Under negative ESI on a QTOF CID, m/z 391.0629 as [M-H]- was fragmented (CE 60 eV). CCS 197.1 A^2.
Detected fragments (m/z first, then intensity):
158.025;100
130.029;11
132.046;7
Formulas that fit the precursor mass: C19H18Cl2N2O3 (+1.9 ppm), C26H16S2 (+2.1 ppm), C16H18ClFO8 (+7.0 ppm); 207 CHNOPSFCl formulas within 10 ppm. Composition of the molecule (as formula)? C19H18Cl2N2O3. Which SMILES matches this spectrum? O=C(Nc1ccc(CC(=O)N2CCOCC2)cc1)c1cc(Cl)ccc1Cl.
